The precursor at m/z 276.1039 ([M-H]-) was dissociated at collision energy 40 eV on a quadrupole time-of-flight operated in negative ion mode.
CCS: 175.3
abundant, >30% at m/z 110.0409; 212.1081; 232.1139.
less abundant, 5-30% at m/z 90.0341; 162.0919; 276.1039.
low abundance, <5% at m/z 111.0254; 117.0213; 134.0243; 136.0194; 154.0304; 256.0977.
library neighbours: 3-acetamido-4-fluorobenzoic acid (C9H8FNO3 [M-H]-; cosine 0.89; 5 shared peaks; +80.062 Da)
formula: C15H16FNO3
groups: carboxylic acid; amide; benzene ring; aryl fluoride
smiles: O=C(O)c1ccc(NC(=O)C2CC3CCC2C3)cc1F
name: 4-{bicyclo[2.2.1]heptane-2-amido}-2-fluorobenzoic acid
